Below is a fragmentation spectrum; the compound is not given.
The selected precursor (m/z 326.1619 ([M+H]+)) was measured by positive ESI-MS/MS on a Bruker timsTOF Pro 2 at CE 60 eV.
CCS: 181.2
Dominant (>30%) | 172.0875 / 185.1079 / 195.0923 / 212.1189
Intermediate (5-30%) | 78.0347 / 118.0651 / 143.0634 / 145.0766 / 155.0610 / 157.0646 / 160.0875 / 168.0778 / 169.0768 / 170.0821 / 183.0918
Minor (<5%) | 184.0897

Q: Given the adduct [M+H]+, what is the neutral mass? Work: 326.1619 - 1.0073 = 325.1546 Da.
Elemental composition C17H19N5O2 (+2.3 ppm, RDBE 11), picked from 31 formulas within 10 ppm.
Main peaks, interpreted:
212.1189 C13H14N3+, loss of C4H6N2O2
195.0923 C13H11N2+, loss of C4H9N3O2
183.0918 C12H11N2+, loss of C5H9N3O2
172.0875 C10H10N3+, loss of C7H10N2O2
169.0768 C11H9N2+, loss of C6H11N3O2
168.0778 C7H10N3O2+, loss of C10H10N2
160.0875 C9H10N3+, loss of C8H10N2O2
155.0610 C10H7N2+, loss of C7H13N3O2
145.0766 C9H9N2+, loss of C8H11N3O2
Conclusion: (3R,4R)-4-[(1-methyl-1H-pyrazol-4-yl)oxy]-1-(6-methylquinazolin-4-yl)pyrrolidin-3-ol, C17H19N5O2, C1C(O)C(Oc2cnn(C)c2)CN1c1ncnc2ccc(C)cc12.
